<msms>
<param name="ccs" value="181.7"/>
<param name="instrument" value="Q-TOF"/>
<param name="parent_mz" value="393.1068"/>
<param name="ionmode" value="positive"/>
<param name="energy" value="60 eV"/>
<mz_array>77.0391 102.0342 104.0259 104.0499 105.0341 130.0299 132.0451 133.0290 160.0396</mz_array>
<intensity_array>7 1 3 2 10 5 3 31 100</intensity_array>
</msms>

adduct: [M+H]+
neutral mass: 392.0984
formula: C19H15F3N2O4
name: 2-(1,3-dioxo-2,3-dihydro-1H-isoindol-2-yl)-N-(4-methoxyphenyl)-N-(2,2,2-trifluoroethyl)acetamide
smiles: COc1ccc(N(CC(F)(F)F)C(=O)CN2C(=O)c3ccccc3C2=O)cc1
